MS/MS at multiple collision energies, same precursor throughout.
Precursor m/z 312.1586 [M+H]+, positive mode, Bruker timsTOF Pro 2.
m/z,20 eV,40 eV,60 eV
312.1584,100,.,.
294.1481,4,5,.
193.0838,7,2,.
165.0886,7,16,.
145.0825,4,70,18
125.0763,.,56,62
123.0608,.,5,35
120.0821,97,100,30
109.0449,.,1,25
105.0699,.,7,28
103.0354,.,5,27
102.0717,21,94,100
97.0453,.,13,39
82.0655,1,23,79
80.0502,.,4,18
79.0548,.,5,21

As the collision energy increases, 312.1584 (C14H22F4NO2+) gives way to 102.0717 (C5H9FN+) as the dominant ion.
fragments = 165.0886 C8H12F3+; 145.0825 C8H11F2+; 125.0763 C8H10F+; 123.0608 C8H8F+; 120.0821 C5H11FNO+; 109.0449 C7H6F+; 105.0699 C8H9+; 103.0354 C5H5F2+
formula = C14H21F4NO2
smiles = O=C(CC1CCC(C(F)(F)F)CC1)N1CC(F)CC1CO
